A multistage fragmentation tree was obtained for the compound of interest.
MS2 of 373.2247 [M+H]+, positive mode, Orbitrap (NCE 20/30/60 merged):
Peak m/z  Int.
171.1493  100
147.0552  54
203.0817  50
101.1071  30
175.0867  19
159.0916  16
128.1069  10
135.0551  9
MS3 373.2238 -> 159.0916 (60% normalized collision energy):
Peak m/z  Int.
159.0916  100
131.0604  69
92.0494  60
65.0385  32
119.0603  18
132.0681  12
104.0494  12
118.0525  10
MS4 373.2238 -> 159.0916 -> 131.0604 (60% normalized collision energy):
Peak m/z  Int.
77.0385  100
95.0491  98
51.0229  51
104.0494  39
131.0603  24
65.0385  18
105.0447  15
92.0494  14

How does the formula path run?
C20H29N4O3+ -(C10H18N2O3)-> C10H11N2+ -(C2H4)-> C8H7N2+
Question: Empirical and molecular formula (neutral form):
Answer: C20H28N4O3
Question: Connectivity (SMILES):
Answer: CC(C)C(=O)N1CCCN(C(=O)Nc2ccccc2N2CCCC2=O)CC1
